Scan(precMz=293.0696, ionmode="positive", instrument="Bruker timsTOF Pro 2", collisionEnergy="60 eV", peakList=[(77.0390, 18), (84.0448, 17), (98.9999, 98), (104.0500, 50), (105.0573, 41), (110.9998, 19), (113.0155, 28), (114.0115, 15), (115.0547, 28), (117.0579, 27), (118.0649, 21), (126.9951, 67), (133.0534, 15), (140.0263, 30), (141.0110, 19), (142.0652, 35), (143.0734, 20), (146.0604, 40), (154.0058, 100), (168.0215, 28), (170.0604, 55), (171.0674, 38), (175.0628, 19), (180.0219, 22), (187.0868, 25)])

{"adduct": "[M+H]+", "formula": "C14H13ClN2O3", "groups": "amide, benzene ring, aryl chloride", "smiles": "Cc1nc(C)c(C(=O)N2CCOc3ccc(Cl)cc32)o1"}
